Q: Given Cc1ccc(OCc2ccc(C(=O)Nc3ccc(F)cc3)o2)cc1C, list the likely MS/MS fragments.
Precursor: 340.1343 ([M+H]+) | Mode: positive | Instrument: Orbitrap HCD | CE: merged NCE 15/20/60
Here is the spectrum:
MAJOR (>30%) at m/z 218.0612.
MODERATE (5-30%) at m/z 53.0382 81.0330 98.0959 108.0200 162.0709 163.0549 190.0659 340.1343.
MINOR (<5%) at m/z 52.0304 79.0173 80.0252 97.0279 110.0395 111.0473 168.1129 172.0553 175.0551 219.0686.
